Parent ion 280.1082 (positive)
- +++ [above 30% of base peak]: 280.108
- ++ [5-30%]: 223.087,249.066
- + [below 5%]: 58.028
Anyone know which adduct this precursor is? [M+H]+
Formulas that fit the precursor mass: C16H13N3O2 (+0.5 ppm), C8H14F5N3O2 (+1.1 ppm), C11H16F3N3S (-2.8 ppm); 13 CHNOPSFCl formulas within 5 ppm
Candidate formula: C16H13N3O2
MS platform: Orbitrap ID-X
Collision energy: NCE 20
